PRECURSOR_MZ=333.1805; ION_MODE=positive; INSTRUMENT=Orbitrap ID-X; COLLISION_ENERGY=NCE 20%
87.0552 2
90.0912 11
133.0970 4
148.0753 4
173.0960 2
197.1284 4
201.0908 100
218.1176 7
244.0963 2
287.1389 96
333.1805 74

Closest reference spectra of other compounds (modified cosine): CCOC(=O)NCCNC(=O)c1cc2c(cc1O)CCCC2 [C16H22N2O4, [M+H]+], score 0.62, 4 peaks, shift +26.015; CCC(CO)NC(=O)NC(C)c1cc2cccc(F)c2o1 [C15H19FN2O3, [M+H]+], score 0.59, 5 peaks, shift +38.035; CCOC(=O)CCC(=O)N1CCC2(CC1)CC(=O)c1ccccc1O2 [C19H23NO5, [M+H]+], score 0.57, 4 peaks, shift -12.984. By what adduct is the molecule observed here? [M+H]+. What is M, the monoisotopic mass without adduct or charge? 332.1736. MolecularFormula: C18H24N2O4. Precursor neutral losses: C2H6O (ethanol) to 287.1389. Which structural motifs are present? urea, benzene ring. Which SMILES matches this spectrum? CCOCCN1C(=O)NC2c3cc(C)ccc3OC13CCCOC23.
